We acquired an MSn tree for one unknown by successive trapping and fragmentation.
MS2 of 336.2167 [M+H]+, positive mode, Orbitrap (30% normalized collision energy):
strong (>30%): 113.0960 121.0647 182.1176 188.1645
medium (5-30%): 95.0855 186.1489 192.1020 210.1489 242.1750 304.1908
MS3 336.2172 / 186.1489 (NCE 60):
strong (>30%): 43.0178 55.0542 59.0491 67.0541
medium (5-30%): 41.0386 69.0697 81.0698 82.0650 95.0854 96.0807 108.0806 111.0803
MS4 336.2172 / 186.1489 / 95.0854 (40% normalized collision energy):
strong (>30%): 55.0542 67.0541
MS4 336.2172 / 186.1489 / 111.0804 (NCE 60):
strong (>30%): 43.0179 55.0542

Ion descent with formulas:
C19H30NO4+, minus C9H10O2 gives C10H20NO2+, minus C3H9NO2 gives C7H11+
C19H30NO4+, minus C9H10O2 gives C10H20NO2+, minus C3H9NO gives C7H11O+
{"formula": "C19H29NO4", "smiles": "C(COC)N(CC1(C)CCOCC1)C(=O)C(C)Oc1ccccc1"}
